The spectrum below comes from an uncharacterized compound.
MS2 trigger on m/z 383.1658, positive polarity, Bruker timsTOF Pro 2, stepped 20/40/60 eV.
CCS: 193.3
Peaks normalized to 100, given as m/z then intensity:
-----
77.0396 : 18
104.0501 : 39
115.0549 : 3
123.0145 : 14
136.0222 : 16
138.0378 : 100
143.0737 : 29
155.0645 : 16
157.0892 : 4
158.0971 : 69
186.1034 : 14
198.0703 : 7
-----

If [M+H]+ is correct, the neutral compound is 383.1658 - 1.0073 = 382.1585 Da.
Accurate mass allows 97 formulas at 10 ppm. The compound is C19H22N6OS (+2.5 ppm, 12 rings plus double bonds).
Assigned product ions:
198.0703 C8H12N3OS+, loss of C11H11N3
186.1034 C11H12N3+, loss of C8H11N3OS
155.0645 C7H11N2S+, loss of C12H12N4O
138.0378 C7H8NS+, loss of C12H15N5O
136.0222 C7H6NS+, loss of C12H17N5O
123.0145 C6H5NS+, loss of C13H18N5O
77.0396 C6H5+, loss of C13H18N6OS; phenyl
Product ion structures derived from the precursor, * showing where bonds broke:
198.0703 *NC(=O)NC(c1nccs1)C1CC1
186.1034 *C(C)(C)c1cn(-c2ccccc2)nn1
155.0645 *NC(c1nccs1)C1CC1
138.0378 *C(c1nccs1)C1CC1
Formula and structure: C19H22N6OS; CC(C)(NC(=O)NC(c1nccs1)C1CC1)c1cn(-c2ccccc2)nn1
